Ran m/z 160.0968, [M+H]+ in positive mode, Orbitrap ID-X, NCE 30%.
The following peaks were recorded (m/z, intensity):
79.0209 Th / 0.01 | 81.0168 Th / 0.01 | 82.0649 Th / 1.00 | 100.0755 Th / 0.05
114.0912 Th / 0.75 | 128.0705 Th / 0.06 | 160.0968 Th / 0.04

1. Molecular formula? C7H13NO3
2. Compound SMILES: COC1CC(C(=O)O)N(C)C1
3. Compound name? (2S,4S)-4-Methoxy-1-methylpyrrolidine-2-carboxylic acid
